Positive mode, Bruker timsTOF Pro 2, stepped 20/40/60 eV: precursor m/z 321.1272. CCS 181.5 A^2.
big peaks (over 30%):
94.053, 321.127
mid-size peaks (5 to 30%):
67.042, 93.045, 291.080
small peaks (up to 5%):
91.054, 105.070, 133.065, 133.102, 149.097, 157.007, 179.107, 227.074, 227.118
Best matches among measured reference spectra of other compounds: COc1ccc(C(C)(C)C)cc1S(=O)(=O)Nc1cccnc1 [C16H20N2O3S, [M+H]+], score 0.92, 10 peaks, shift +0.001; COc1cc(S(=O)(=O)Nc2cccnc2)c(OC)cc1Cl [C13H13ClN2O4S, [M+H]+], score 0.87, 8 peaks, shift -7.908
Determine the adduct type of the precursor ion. [M+H]+
Formulas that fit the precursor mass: C16H20N2O3S (+1.4 ppm), C19H16F4 (+3.5 ppm), C10H22F2N2O5S (-5.7 ppm), C16H23ClF2S (+6.9 ppm); 55 CHNOPSFCl formulas within 10 ppm
Formula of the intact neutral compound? C16H20N2O3S
What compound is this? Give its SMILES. COc1ccc(S(=O)(=O)Nc2cccnc2)cc1C(C)(C)C
Name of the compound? 3-tert-butyl-4-methoxy-N-(pyridin-3-yl)benzene-1-sulfonamide
